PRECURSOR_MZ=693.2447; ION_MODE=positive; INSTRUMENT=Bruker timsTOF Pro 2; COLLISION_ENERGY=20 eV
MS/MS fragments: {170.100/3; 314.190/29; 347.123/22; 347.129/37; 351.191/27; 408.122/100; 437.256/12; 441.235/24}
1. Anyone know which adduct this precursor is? [2M+H]+
2. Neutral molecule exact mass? 346.1178
3. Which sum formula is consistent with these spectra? C18H14N6O2
4. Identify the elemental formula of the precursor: C36H29N12O4+
5. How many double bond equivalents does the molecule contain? 15
